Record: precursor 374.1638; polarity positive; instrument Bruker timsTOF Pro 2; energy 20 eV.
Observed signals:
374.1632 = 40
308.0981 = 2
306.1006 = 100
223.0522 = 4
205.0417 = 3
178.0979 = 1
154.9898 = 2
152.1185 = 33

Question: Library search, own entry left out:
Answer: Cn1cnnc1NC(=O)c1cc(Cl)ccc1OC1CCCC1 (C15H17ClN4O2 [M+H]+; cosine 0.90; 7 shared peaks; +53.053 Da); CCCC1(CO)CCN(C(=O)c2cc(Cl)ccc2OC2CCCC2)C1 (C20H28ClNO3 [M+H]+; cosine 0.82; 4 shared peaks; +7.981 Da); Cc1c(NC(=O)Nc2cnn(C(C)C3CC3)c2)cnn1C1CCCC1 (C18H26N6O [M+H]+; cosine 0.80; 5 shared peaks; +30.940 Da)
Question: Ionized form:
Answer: [M+H]+
Question: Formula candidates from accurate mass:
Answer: C20H24ClN3O2 (+2.2 ppm), C18H20FN5O3 (+4.0 ppm), C17H24FNO7 (+7.6 ppm); 74 CHNOPSFCl formulas within 10 ppm
Question: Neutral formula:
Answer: C20H24ClN3O2
Question: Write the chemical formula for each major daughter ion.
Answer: 306.1006 C15H17ClN3O2+, 223.0522 C12H12ClO2+, 152.1185 C8H14N3+
Question: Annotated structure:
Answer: O=C(c1cc(Cl)ccc1OC1CCCC1)N1CCCC(c2ccn[nH]2)C1
